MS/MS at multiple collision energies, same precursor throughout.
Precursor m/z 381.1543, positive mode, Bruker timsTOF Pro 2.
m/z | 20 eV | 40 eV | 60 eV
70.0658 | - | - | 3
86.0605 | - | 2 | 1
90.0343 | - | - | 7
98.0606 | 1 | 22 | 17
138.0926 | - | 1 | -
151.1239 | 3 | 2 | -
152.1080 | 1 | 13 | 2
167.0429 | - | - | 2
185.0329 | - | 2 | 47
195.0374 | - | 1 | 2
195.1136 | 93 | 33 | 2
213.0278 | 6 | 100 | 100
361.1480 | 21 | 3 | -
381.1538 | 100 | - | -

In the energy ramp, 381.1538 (C18H20F3N4O2+) starts as the base peak and 213.0278 (C9H4F3N2O+) ends as it.
What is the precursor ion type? [M+H]+
Note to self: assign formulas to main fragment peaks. 361.1480 C18H19F2N4O2+, 213.0278 C9H4F3N2O+, 195.1136 C10H15N2O2+, 185.0329 C8H4F3N2+, 98.0606 C5H8NO+
Assigned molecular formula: C18H19F3N4O2
SMILES: O=C1CCCN1CC1CCN(C(=O)c2c(C(F)(F)F)nc3ccccn23)C1
Library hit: 1-({1-[2-(trifluoromethyl)imidazo[1,2-a]pyridine-3-carbonyl]pyrrolidin-3-yl}methyl)pyrrolidin-2-one
